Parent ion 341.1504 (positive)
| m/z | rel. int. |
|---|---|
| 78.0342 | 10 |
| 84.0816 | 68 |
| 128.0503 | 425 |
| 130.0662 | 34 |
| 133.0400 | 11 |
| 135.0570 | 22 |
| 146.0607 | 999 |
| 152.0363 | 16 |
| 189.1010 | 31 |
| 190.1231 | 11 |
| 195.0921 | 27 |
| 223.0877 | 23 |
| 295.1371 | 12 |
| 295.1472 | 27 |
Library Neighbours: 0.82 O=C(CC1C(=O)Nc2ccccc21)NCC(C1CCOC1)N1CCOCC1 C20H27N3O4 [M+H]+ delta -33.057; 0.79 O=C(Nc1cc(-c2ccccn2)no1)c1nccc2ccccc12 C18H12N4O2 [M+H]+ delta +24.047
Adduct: [M+H]+
Formula: C19H20N2O4
Name: 5-(5,5-dimethyl-2-phenylmorpholine-4-carbonyl)pyridine-2-carboxylic acid
Smiles: CC1(C)COC(c2ccccc2)CN1C(=O)c1ccc(C(=O)O)nc1
Instrument: Bruker timsTOF Pro 2
Collision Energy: 40 eV
Ccs: 176.4
